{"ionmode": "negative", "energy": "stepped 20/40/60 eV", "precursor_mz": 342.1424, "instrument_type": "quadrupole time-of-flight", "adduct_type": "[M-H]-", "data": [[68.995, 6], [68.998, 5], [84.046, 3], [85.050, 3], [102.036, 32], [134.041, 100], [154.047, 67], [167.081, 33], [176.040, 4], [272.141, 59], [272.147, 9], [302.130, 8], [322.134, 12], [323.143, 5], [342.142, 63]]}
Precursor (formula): C16H19F3N3O2-
Assigned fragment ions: 272.141 C15H18N3O2-, 154.047 C8H6F2N-, 134.041 C8H5FN-
What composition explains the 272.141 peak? C15H18N3O2-
Top-ranked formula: C16H20F3N3O2
Q: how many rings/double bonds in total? 7
Notes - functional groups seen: lactam; urea; benzene ring; trifluoromethyl
Annotated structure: O=C(NCCCN1CCCC1=O)NC(c1ccccc1)C(F)(F)F
